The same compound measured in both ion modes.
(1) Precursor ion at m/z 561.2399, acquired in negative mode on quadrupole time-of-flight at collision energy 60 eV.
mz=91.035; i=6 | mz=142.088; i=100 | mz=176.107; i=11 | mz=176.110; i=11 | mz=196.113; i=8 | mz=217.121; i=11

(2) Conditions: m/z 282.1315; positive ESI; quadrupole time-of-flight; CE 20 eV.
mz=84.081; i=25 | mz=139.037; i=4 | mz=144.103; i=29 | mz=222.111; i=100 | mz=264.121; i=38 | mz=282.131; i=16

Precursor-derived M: 281.1236 from 561.2399 as [2M-H]-, 281.1242 from 282.1315 as [M+H]+.
FORMULA	C12H18F3NO3
FRAGMENTS	from the [2M-H]- precursor, 176.107 C11H14NO-, 142.088 C7H12NO2-, 91.035 C4H5F2-
SMILES	CC(CC(=O)N1CCCCC1CC(=O)O)C(F)(F)F
NAME	2-[1-(4,4,4-trifluoro-3-methylbutanoyl)piperidin-2-yl]acetic acid
